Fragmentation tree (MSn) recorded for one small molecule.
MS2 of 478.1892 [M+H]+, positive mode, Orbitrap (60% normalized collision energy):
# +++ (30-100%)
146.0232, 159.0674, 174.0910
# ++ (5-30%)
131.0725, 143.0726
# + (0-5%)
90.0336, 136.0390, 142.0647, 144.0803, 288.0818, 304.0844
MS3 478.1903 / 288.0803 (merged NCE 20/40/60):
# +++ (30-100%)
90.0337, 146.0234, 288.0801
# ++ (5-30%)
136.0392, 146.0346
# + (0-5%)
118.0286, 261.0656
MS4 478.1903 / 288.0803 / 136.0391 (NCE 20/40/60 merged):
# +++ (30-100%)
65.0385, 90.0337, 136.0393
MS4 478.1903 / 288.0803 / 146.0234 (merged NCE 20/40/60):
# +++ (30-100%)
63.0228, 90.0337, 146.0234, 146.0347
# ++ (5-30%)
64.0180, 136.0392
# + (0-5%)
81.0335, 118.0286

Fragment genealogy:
C25H28N5O3S+, minus C11H14N2O gives C14H14N3O2S+, minus C6H10N2S gives C8H4NO2+
1. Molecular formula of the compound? C25H27N5O3S
2. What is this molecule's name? N-(3-{[2-(5-METHOXY-1H-INDOL-3-YL)ETHYL]CARBAMOYL}PHENYL)-5-(2-METHYLPROPYL)-1,3,4-THIADIAZOLE-2-CARBOXAMIDE
3. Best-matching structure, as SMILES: COc1ccc2[nH]cc(CCNC(=O)c3cccc(NC(=O)c4nnc(CC(C)C)s4)c3)c2c1
